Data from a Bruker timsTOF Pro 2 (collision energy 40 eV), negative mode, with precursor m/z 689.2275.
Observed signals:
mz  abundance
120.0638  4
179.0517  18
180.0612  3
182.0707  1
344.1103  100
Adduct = [2M-H]-
Formula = C19H17F2NO3
Smiles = O=C(O)c1ccccc1-c1ccccc1C(=O)N1CCCC(F)(F)C1
Name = 2'-(3,3-difluoropiperidine-1-carbonyl)-[1,1'-biphenyl]-2-carboxylic acid
